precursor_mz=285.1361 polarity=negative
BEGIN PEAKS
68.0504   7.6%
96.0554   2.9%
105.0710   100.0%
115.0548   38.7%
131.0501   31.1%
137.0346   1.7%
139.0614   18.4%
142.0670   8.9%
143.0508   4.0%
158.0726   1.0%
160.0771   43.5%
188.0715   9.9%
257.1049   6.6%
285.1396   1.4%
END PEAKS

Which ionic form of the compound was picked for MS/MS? [M-H]-
Candidate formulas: C15H18N4O2 (+1.4 ppm), C8H15FN10O (+6.8 ppm), C12H24F2O3S (+6.8 ppm); 24 CHNOPSFCl formulas within 10 ppm
Which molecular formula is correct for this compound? C15H18N4O2
Which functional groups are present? amide; alcohol; benzene ring
Propose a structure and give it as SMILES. CCn1nncc1C(=O)NCC1(O)Cc2ccccc2C1
Instrument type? Bruker timsTOF Pro 2
CE: 40 eV
CCS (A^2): 170.4
